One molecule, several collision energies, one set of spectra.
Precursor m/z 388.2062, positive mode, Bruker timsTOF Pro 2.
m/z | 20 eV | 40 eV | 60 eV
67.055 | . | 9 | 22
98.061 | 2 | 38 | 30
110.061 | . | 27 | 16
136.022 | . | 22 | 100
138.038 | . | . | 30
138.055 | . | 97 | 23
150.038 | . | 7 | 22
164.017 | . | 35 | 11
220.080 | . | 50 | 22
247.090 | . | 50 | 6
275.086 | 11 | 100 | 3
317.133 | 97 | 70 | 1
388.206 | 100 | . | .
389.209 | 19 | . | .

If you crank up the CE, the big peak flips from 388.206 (C21H30N3O2S+) to 136.022 (C7H6NS+).
{"adduct": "[M+H]+", "fragments": "317.133 C17H21N2O2S+; 275.086 C14H15N2O2S+; 247.090 C13H15N2OS+; 220.080 C12H14NOS+; 164.017 C8H6NOS+; 150.038 C8H8NS+; 138.055 C7H8NO2+; 138.038 C7H8NS+", "formula": "C21H29N3O2S", "smiles": "CC1CCN(C(=O)C2CCN(C(=O)N3CCCC3)CC2)c2ccccc2S1"}
